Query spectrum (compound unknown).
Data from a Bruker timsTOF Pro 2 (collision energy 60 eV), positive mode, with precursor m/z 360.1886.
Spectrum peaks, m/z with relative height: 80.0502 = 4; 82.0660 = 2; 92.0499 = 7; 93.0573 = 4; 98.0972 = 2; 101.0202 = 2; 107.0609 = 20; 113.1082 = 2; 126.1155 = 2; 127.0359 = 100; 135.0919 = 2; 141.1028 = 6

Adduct [M+H]+ -> M = 360.1886 - 1.0073 = 359.1813 Da
With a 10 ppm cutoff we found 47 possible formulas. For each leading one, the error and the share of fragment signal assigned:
C20H23F2N3O +1.1 ppm, 100%
C17H24F3N3O2 -2.1 ppm, 100%
C17H27F2N3OS -8.3 ppm, 100%
Both C20H23F2N3O and C17H24F3N3O2 account for the product ions equally. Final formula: C20H23F2N3O (+1.1 ppm, RDBE 10).
Assigned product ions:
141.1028 C7H13N2O+, loss of C13H11F2N
127.0359 C7H5F2+, loss of C13H19N3O
107.0609 C6H7N2+, loss of C14H17F2NO
93.0573 C6H7N+, loss of C14H17F2N2O
92.0499 C6H6N+, loss of C14H18F2N2O
Bond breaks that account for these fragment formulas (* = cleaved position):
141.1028 *N1CCCC(N(*)CC)C1=O
127.0359 *Cc1ccc(F)cc1F
107.0609 *N(*)Cc1ccccn1
93.0573 *Cc1ccccn1
With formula C20H23F2N3O, the structure that explains the spectrum is CCN(Cc1ccccn1)C1CCCN(Cc2ccc(F)cc2F)C1=O.
